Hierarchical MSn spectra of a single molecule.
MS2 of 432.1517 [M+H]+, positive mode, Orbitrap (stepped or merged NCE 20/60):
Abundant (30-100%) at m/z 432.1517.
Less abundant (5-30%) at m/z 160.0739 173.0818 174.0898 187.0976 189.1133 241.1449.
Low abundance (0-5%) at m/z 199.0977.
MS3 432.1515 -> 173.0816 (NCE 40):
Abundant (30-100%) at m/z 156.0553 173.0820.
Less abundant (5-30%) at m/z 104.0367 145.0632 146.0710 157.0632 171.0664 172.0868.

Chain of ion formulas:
C20H26N5O2S2+ -(C11H17NO2S2)-> C9H9N4+
- What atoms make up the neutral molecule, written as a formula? C20H25N5O2S2
- Structure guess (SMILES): O=S(=O)(c1cccs1)N1CCCC2(C1)Nc1cccnc1N=C2NC1CCCC1
- Identify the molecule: (Chimeric precursor selection)
